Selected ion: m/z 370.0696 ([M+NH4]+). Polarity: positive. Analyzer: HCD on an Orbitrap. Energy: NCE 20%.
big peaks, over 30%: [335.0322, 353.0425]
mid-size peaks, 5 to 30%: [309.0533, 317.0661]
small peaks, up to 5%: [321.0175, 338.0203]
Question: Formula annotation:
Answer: C16H13ClO7
Question: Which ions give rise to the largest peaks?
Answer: 353.0425 C16H14ClO7+; 335.0322 C16H12ClO6+; 321.0175 C15H10ClO6+; 317.0661 C16H13O7+; 309.0533 C15H14ClO5+
Question: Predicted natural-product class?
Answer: Shikimates and Phenylpropanoids / Coumarins
Question: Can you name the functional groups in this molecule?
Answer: ketone; phenol; alcohol; methoxy; benzene ring
Question: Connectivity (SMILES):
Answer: COC1=C(Cl)C(C)(O)c2c(oc(=O)c3c(O)cc(OC)cc23)C1=O
Question: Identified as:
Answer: (1R)-2-chloro-1,7-dihydroxy-3,9-dimethoxy-1-methylbenzo[c]chromene-4,6-dione
Question: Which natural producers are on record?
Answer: Rhizopycnis vagum
